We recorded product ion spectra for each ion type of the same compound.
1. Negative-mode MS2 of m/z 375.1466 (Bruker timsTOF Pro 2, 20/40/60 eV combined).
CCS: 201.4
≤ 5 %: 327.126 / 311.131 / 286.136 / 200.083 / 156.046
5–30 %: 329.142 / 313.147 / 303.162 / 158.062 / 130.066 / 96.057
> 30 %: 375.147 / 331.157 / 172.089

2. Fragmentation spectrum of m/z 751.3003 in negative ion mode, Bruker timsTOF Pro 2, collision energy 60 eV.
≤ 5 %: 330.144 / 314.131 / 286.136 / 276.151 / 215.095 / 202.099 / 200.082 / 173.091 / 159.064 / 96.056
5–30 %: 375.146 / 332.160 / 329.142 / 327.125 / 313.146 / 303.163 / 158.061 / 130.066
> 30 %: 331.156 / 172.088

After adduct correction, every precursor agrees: 376.1539 from 375.1466 as [M-H]-, 376.1538 from 751.3003 as [2M-H]-.
Which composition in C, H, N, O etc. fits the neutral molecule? C21H20N4O3. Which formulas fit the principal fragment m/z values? from the [M-H]- precursor, 331.157 C20H19N4O-, 329.142 C20H17N4O-, 172.089 C10H10N3-, 158.062 C10H8NO-, 96.057 C4H6N3-. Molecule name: 2-[4-(3,5-dimethyl-1H-1,2,4-triazol-1-yl)benzoyl]-1,2,3,4-tetrahydroisoquinoline-3-carboxylic acid. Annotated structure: Cc1nc(C)n(-c2ccc(C(=O)N3Cc4ccccc4CC3C(=O)O)cc2)n1.
